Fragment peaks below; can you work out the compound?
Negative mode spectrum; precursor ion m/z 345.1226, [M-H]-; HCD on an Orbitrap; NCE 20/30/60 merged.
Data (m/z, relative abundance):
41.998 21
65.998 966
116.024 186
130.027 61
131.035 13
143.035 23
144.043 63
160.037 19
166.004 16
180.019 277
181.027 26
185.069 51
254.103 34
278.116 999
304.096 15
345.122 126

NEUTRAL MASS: 346.1309
PRECURSOR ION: C16H18ClN6O-
FRAGMENTS: 278.116 C13H17ClN5-; 144.043 C7H4N4-; 130.027 C6H2N4-; 116.024 C6H2N3-; 65.998 C3NO-
DIAGNOSTIC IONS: 41.998 = cyanate
FORMULA: C16H19ClN6O
RDBE: 10
GROUPS: amide; nitrile; piperidine; pyrimidine; aryl chloride
SMILES: n1c(Cl)nc(N(C)C2CN(C(=O)CC#N)CCC2C)c2cc[nH]c12
